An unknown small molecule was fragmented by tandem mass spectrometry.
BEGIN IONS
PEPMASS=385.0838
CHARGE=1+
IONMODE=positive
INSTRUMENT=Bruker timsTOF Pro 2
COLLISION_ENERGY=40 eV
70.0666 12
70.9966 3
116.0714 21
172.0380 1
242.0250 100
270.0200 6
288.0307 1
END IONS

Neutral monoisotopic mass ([M+H]+): 385.0838 - 1.0073 = 384.0765 Da
Mass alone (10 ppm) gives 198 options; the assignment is C17H15F3N2O3S, error +2.5 ppm, RDBE 10.
Consistent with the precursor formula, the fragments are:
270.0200 C12H7F3NOS+, loss of C5H9NO2
116.0714 C5H10NO2+, loss of C12H6F3NOS
70.0666 C4H8N+, loss of C13H8F3NO3S; pyrrolinium (proline/pyrrolidine immonium)
Give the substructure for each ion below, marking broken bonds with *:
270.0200 *C(=O)Cc1csc(-c2cccc(C(F)(F)F)c2)n1
116.0714 *N1CCCC1C(=O)O
70.0666 *C1CCCN1*
Answer: C17H15F3N2O3S, O=C(O)C1CCCN1C(=O)Cc1csc(-c2cccc(C(F)(F)F)c2)n1
